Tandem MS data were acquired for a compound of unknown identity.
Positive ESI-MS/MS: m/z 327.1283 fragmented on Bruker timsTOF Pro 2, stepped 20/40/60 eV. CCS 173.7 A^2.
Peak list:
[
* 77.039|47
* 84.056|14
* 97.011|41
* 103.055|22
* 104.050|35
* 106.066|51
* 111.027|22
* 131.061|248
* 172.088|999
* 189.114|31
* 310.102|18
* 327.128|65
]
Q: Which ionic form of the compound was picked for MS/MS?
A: [M+H]+
Q: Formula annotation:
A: C17H18N4OS
Q: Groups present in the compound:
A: amide, benzene ring, thiophene
Q: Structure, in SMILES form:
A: Cc1nc(C(NC(=O)CCc2ccsc2)c2ccccc2)n[nH]1
